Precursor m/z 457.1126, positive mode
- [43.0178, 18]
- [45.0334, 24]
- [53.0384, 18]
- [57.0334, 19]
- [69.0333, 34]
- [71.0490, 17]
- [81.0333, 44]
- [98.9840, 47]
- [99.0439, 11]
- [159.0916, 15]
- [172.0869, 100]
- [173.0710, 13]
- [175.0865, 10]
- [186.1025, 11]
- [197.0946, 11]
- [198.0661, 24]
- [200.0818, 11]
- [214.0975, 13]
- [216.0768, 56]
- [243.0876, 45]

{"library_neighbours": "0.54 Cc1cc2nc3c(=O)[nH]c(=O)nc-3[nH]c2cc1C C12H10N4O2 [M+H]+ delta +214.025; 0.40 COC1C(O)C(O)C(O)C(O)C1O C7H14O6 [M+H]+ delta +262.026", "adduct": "[M+H]+", "formula": "C17H21N4O9P", "rdbe": "10", "class": "Nucleosides, nucleotides, and analogues / Flavin nucleotides", "np_class": "Alkaloids; Pseudoalkaloids; pteridine alkaloids", "name": "flavin mononucleotide", "smiles": "Cc1cc2nc3c(=O)[nH]c(=O)nc-3n(CC(O)C(O)C(O)COP(=O)(O)O)c2cc1C", "instrument": "Orbitrap ID-X", "collision_energy": "NCE 60"}
